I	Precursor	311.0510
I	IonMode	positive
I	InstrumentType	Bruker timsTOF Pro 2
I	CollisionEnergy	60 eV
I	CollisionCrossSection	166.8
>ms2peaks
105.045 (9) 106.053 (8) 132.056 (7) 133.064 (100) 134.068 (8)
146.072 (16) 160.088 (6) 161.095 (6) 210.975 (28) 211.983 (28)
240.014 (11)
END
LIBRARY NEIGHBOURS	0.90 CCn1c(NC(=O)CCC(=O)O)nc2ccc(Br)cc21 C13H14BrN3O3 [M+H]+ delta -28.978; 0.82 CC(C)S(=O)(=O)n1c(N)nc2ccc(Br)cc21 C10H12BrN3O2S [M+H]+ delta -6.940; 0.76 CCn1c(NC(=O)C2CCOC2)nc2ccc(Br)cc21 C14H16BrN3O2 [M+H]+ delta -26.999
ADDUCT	[M+H]+
FORMULA	C12H15BrN4O
FRAGMENTS	240.014 C9H11BrN3+, 211.983 C7H7BrN3+, 160.088 C9H10N3+
SMILES	CCn1c(NC(=O)CNC)nc2ccc(Br)cc21
